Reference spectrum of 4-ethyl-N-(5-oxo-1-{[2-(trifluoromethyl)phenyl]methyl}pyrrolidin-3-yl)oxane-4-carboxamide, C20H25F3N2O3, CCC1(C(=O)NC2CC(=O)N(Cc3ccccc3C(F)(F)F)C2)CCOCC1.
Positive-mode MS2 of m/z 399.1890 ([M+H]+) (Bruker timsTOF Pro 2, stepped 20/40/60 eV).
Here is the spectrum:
{242.080;100.0 [C12H11F3NO+]|399.190;93.2 [C20H26F3N2O3+]|222.074;82.7|113.097;55.6 [C7H13O+]|194.079;55.4|159.042;49.1 [C8H6F3+]|259.106;45.4 [C12H14F3N2O+]|136.057;34.5|87.025;14.5|95.087;13.7 [C7H11+]|157.077;10.8|177.083;9.7|239.100;6.2|109.046;5.6|154.047;4.4|174.072;4.4|202.067;4.2|219.094;4.1|379.184;3.4 [C20H25F2N2O3+]|116.050;3.2}
